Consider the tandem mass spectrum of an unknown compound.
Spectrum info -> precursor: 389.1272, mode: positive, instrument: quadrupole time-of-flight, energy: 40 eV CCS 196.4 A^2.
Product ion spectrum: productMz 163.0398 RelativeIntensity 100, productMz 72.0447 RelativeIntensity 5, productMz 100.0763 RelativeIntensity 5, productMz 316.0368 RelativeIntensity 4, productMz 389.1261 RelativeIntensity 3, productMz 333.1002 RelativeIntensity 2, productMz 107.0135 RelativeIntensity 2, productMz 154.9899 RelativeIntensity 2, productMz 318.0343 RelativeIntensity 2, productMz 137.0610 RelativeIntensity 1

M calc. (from [M+H]+): 389.1272 - 1.0073 = 388.1199 Da
Elemental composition C20H21ClN2O4 (+2.4 ppm, RDBE 11), picked from 149 formulas within 10 ppm.
Assigned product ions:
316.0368 C16H11ClNO4+, loss of diethylamine (C4H11N)
163.0398 C9H7O3+, loss of C11H15ClN2O
100.0763 C5H10NO+, loss of C15H12ClNO3
72.0447 C3H6NO+, loss of C17H16ClNO3
Each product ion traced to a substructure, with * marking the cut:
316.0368 *C(=O)c1ccc(NC(=O)c2cccc3c2OCCO3)cc1Cl
163.0398 *C(=O)c1cccc2c1OCCO2
100.0763 *C(=O)N(CC)CC
Formula C20H21ClN2O4 - structure c12c(cccc1C(=O)Nc1ccc(C(=O)N(CC)CC)c(Cl)c1)OCCO2.
